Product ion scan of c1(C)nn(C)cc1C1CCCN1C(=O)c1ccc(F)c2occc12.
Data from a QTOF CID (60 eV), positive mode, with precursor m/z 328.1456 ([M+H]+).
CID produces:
81.0145 0.03 / 93.0581 0.03 / 107.0298 0.50 C7H4F+ / 109.0767 0.03 / 133.0769 0.03 / 135.0247 1.00 C8H4FO+ / 163.0197 0.67 C9H4FO2+ / 163.0314 0.16
